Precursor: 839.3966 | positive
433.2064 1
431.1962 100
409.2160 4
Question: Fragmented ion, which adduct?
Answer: [2M+Na]+
Question: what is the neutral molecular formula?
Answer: C24H28N2O4
Question: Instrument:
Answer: Bruker timsTOF Pro 2
Question: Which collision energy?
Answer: 40 eV
Question: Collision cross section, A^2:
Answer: 289.0
